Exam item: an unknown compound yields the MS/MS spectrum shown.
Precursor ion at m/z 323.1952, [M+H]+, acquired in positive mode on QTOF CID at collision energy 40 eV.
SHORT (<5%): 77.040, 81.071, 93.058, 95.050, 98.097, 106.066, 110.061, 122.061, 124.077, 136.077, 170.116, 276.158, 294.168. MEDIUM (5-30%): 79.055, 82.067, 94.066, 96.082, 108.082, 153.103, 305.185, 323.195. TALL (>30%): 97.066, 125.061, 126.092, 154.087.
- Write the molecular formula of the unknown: C15H25F3N2O2
- Compound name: rac-(3aR,7aR)-N-[2-ethyl-2-(trifluoromethyl)butyl]-octahydropyrano[3,4-c]pyrrole-3a-carboxamide
- SMILES: CCC(CC)(CNC(=O)C12CNCC1CCOC2)C(F)(F)F
